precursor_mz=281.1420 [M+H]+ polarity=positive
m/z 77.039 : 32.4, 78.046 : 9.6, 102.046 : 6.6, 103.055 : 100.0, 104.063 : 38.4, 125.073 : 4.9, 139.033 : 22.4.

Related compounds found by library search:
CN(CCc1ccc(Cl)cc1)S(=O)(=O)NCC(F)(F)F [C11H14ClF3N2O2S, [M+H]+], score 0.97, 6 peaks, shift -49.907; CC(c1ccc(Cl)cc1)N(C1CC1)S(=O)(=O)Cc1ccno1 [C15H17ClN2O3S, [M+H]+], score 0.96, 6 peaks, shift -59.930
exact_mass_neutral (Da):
280.1342
Neutral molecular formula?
C15H21ClN2O
What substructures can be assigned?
amide, primary amine, benzene ring, aryl chloride
Inferred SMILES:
CCC(N)C(=O)N(C1CC1)C(C)c1ccc(Cl)cc1
Instrument:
Bruker timsTOF Pro 2
Energy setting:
60 eV
Collision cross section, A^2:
235.9
